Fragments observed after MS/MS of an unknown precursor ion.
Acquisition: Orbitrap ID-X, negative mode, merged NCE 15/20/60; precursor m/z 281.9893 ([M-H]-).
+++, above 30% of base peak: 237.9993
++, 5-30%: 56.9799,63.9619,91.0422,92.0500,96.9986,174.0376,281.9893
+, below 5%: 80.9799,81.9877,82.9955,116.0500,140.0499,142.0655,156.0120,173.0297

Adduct [M-H]- -> M = 281.9893 + 1.0073 = 282.9966 Da
My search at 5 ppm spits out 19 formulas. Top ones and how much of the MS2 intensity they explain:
C7H5F3N3O4P -1.4 ppm, 53%
C11H9NO4S2 -2.6 ppm, 100%
C9H3F2N5O2S -3.4 ppm, 65%
C9H9ClF2NO3P -3.8 ppm, 74%
C10H9Cl2F2NO2 -4.5 ppm, 74%
In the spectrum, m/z 63.9619 is attributed to O2S- from C11H9NO4S2, which C10H9Cl2F2NO2 cannot reproduce.
Fragment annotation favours C11H9NO4S2, with a -2.6 ppm error and RDBE of 8.
Which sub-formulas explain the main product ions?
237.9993 C10H8NO2S2-, loss of carbon dioxide (CO2)
92.0500 C6H6N-, loss of C5H2O4S2
91.0422 C6H5N-, loss of C5H3O4S2
82.9955 C4H3S-, loss of C7H5NO4S
63.9619 O2S-, loss of C11H8NO2S
Bond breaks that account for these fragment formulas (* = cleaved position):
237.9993 *c1cc(S(=O)(=O)Nc2ccccc2)cs1
92.0500 *Nc1ccccc1
91.0422 *Nc1ccccc1
82.9955 *c1csc(*)c1
The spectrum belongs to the C11H9NO4S2 compound O=C(O)c1cc(S(=O)(=O)Nc2ccccc2)cs1.
